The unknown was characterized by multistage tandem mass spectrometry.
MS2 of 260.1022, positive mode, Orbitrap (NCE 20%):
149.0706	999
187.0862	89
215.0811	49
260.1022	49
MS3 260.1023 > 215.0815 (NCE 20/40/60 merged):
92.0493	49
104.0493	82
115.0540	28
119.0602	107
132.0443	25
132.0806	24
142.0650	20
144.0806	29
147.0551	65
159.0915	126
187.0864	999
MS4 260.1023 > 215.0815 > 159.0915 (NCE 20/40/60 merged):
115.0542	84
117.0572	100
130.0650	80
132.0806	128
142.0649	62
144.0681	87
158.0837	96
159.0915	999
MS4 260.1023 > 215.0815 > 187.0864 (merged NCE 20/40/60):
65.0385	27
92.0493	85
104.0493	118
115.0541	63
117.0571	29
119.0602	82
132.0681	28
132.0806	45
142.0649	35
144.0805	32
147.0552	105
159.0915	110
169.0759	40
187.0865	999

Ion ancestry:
C13H14N3O3+ -(CH3NO)-> C12H11N2O2+ -(C2O2)-> C10H11N2+
C13H14N3O3+ -(CH3NO)-> C12H11N2O2+ -(CO)-> C11H11N2O+
{"adduct": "[M+H]+", "formula": "C13H13N3O3", "smiles": "Nc1cccc2c1CN(C1CCC(=O)NC1=O)C2=O", "name": "Lenalidomide"}
